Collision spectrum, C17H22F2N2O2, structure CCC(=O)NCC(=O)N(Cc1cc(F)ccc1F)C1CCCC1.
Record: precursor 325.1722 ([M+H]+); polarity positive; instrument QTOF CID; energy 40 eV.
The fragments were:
127.0358 100 C7H5F2+
144.0622 16 C7H8F2N+
212.1248 9 C12H16F2N+
86.0604 6 C4H8NO+
156.0618 2 C8H8F2N+
69.0703 2 C5H9+
